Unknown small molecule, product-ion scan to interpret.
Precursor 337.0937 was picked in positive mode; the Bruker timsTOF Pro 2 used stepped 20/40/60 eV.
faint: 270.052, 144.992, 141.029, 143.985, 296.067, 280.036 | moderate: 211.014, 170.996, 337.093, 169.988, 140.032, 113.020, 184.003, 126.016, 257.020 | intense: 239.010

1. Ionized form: [M+H]+
2. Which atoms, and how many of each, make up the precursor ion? C15H15F2N4OS+
3. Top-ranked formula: C15H14F2N4OS
4. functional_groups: amide; aniline nitrogen; nitrile; benzene ring; thiazole; aryl fluoride
5. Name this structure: N-(1-cyanopropan-2-yl)-2-[(3,5-difluorophenyl)amino]-N-methyl-1,3-thiazole-4-carboxamide
6. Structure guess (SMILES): CC(CC#N)N(C)C(=O)c1csc(Nc2cc(F)cc(F)c2)n1
